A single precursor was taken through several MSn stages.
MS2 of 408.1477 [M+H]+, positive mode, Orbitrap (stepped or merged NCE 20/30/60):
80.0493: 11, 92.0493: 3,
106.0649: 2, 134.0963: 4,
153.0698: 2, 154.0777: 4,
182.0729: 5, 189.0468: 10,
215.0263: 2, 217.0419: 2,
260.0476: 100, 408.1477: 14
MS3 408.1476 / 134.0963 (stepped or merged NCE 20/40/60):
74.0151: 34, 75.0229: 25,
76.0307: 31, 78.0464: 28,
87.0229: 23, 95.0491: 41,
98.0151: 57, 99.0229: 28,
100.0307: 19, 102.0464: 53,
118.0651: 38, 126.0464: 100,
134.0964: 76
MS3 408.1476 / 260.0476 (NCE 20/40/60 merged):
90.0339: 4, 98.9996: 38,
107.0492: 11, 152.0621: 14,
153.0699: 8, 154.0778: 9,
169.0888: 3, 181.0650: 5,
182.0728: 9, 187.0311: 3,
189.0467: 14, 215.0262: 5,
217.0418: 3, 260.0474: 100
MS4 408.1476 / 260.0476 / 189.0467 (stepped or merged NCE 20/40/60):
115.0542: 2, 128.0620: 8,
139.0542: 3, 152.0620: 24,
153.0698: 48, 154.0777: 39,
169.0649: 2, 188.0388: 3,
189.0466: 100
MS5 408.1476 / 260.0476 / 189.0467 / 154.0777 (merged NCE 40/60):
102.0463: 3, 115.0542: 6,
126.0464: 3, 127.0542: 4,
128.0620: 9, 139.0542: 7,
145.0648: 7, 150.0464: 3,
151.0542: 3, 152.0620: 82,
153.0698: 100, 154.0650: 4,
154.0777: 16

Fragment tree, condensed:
C23H23ClN3O2+, minus C14H11ClN2O2 gives C9H12N+
C23H23ClN3O2+, minus C9H12N2 gives C14H11ClNO2+, minus C2HNO2 gives C12H10Cl+, minus Cl gives C12H10+
Question: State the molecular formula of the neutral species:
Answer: C23H22ClN3O2
Question: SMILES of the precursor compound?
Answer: NC(=O)c1ccc(Oc2ccc(CN3CCCC3c3cccnc3)cc2)c(Cl)c1
